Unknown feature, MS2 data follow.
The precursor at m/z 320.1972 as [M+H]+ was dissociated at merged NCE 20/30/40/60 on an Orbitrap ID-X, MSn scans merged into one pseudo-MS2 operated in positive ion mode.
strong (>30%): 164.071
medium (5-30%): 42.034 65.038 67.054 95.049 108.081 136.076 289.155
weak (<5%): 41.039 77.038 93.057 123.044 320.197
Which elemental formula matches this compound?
C17H25N3O3
Please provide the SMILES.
O=c1c(CC)cc(C(=O)N(CC(=O)NC)CC2CCC2)cn1C
What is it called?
2-[N-(cyclobutylmethyl)-1-(5-ethyl-1-methyl-6-oxo-1,6-dihydropyridin-3-yl)formamido]-N-methylacetamide
